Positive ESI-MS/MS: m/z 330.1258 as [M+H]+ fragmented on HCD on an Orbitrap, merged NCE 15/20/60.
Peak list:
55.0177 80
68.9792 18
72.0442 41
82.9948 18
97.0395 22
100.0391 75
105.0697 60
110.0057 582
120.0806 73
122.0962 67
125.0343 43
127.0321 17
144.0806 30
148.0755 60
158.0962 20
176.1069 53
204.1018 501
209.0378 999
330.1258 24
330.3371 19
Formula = C17H19N3O2S
Smiles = Cc1ccc(NC(=O)CCC(=O)NN=Cc2cccs2)cc1C
